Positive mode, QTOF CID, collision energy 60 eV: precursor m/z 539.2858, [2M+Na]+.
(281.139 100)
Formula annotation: C14H18N4O
